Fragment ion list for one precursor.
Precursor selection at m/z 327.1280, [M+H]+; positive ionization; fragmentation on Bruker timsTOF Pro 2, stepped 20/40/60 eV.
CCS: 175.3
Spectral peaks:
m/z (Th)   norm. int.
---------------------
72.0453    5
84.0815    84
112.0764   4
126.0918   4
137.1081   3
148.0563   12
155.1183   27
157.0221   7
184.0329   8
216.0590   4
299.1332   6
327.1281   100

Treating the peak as [M+H]+ leaves a neutral of 327.1280 - 1.0073 = 326.1207 Da.
A 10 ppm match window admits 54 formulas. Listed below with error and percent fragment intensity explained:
C16H20ClFN2O2 +3.0 ppm, 46%
C15H20FN2O3P +3.6 ppm, 46%
C9H22N6O3S2 +3.8 ppm, 39%
NOTE: C16H20ClFN2O2 and C15H20FN2O3P tie on coverage -> reporting C16H20ClFN2O2 (+3.0 ppm, RDBE 7)
Which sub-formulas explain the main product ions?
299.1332 C15H21ClFN2O+, loss of carbon monoxide (CO)
184.0329 C9H8ClFN+, loss of C7H13NO2
157.0221 C8H7ClF+, loss of C8H14N2O2
155.1183 C8H15N2O+, loss of C8H6ClFO
148.0563 C9H7FN+, loss of C7H14ClNO2
126.0918 C7H12NO+, loss of C9H9ClFNO
112.0764 C6H10NO+, loss of C10H11ClFNO
84.0815 C5H10N+, loss of C11H11ClFNO2
72.0453 C3H6NO+, loss of C13H15ClFNO
Assign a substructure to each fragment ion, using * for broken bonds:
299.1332 *NCCCCC(*)N1CCOC(c2ccc(F)cc2Cl)C1
157.0221 *CC(*)c1ccc(F)cc1Cl
112.0764 *C1CCCCNC1=O
72.0453 *CCNC(*)=O
Best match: O=C1NCCCCC1N1CCOC(c2ccc(F)cc2Cl)C1 [C16H20ClFN2O2]
